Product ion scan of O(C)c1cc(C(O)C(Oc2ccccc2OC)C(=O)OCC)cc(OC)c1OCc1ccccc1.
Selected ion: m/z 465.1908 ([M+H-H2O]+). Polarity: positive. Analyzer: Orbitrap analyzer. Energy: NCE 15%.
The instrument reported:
strong (>30%): 91.054 149.060 177.091 221.081
medium (5-30%): 161.060 167.070 213.091 237.091 245.117 257.117 265.086 267.102 295.097 311.128 391.154 419.149
